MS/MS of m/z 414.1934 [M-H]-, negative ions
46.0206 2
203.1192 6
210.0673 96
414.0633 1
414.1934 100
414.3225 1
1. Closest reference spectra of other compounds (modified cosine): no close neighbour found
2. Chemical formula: C24H25N5O2
3. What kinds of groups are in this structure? amide, benzene ring, pyridine
4. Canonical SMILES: c12ccc(NC(=O)c3cccnc3NCc3ccncc3)cc1N(C(C)=O)CC2(C)C
5. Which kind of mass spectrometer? Orbitrap ID-X
6. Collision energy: 20% (normalized)
